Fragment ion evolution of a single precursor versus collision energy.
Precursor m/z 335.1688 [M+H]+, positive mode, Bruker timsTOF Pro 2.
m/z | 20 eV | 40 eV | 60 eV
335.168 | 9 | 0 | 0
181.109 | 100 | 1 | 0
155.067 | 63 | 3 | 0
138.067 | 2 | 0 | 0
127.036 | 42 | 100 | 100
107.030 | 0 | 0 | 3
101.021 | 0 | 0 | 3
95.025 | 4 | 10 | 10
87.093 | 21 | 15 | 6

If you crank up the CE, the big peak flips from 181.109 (C8H13N4O+) to 127.036 (C7H5F2+).
1. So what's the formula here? C17H20F2N4O
2. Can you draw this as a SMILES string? CCC(c1ccc(F)cc1F)N1CCN(C(=O)c2cn[nH]c2)CC1
3. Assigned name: 1-[1-(2,4-difluorophenyl)propyl]-4-(1H-pyrazole-4-carbonyl)piperazine
